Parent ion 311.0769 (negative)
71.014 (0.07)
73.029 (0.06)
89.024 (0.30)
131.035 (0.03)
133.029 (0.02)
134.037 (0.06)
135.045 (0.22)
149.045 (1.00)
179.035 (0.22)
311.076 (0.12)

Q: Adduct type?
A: [M-H]-
Q: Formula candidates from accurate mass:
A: C14H16O8 (-1.1 ppm), C9H17ClN4O6 (+1.6 ppm), C15H17FO4S (+3.3 ppm), C11H16N6OS2 (+4.7 ppm); 30 CHNOPSFCl formulas within 5 ppm
Q: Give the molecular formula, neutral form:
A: C14H16O8
Q: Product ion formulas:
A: 179.035 C9H7O4-; 149.045 C5H9O5-; 89.024 C3H5O3-
Q: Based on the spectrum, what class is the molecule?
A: Phenylpropanoids and polyketides > Cinnamic acids and derivatives > Hydroxycinnamic acids and derivatives
Q: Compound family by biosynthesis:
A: Shikimates and Phenylpropanoids; Phenylpropanoids (C6-C3)
Q: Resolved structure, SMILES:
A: C(=CC(=O)OCC(O)C(C)(O)C(=O)O)c1ccc(O)c(O)c1
Q: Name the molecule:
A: 4-[(E)-3-(3,4-dihydroxyphenyl)prop-2-enoyl]oxy-2,3-dihydroxy-2-methylbutanoic acid
Q: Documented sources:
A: Bidens pilosa
Q: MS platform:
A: Orbitrap ID-X
Q: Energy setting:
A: NCE 15/20/60 merged
